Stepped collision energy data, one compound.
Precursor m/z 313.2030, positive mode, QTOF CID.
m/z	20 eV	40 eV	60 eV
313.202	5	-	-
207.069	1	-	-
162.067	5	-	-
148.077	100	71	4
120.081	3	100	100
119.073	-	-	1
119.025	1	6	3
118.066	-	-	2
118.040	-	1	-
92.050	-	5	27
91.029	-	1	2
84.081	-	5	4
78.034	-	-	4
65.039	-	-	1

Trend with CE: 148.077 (C9H10NO+) dominant early, 120.081 (C8H10N+) dominant late.
- Identify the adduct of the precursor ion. [M+H]+
- Major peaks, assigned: 148.077 C9H10NO+, 120.081 C8H10N+, 92.050 C6H6N+
- Formula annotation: C18H24N4O
- Annotation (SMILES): Cc1cnn(C2CCCN(C(=O)CCCc3ccccn3)C2)c1
